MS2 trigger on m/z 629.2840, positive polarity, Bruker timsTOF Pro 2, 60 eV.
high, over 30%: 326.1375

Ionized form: [2M+Na]+. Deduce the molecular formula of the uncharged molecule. C17H21NO4.
